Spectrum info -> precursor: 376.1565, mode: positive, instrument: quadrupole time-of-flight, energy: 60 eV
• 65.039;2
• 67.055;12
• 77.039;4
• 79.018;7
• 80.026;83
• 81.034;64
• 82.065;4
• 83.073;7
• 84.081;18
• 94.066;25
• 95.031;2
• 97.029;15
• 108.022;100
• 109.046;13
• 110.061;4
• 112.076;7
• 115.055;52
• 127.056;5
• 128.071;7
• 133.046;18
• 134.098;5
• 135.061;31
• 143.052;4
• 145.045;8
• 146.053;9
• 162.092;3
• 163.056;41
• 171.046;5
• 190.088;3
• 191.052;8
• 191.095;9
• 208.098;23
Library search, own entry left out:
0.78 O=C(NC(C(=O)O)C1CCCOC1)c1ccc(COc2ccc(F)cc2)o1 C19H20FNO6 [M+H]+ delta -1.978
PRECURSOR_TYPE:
[M+H]+
Possible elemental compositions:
C20H22FNO5 (+2.7 ppm), C14H31FNO3PS2 (+6.7 ppm), C9H24ClFN9O2P (+7.8 ppm); 90 CHNOPSFCl formulas within 10 ppm
Neutral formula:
C20H22FNO5
Composition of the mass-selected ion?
C20H23FNO5+
Write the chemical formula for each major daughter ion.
163.056 C10H8FO+; 81.034 C5H5O+; 80.026 C5H4O+
Deduced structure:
CCOC(=O)C1CCCN(C(=O)c2ccc(COc3ccc(F)cc3)o2)C1
Name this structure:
ethyl 1-{5-[(4-fluorophenoxy)methyl]furan-2-carbonyl}piperidine-3-carboxylate
